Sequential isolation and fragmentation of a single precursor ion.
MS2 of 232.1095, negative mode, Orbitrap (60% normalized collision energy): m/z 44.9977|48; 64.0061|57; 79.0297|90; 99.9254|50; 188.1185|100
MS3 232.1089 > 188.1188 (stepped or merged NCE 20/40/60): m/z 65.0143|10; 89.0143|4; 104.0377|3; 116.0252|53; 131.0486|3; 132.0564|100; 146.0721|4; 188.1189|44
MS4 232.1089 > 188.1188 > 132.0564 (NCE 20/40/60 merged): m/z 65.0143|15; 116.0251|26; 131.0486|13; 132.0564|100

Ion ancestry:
C12H14N3O2- -(CO2)-> C11H14N3- -(C4H8)-> C7H6N3-
Name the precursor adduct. [M-H]-. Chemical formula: C12H15N3O2. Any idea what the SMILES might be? c1nc2c(cc1C(=O)O)c(C(C)(C)C)nn2C.
